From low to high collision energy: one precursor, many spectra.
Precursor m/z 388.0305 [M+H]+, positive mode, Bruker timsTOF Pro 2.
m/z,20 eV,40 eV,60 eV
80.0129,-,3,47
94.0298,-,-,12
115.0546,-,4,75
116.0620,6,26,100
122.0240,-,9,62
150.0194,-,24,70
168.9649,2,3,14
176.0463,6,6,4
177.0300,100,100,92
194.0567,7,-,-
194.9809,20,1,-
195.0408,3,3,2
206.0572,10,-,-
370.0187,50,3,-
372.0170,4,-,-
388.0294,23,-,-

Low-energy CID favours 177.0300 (C8H5N2O3+), whereas high-energy CID favours 116.0620 (C9H8+).
1. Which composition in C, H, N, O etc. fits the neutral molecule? C17H14BrN3O3
2. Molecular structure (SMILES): Cc1oc2nc[nH]c(=O)c2c1C(=O)NC1CC1c1ccc(Br)cc1
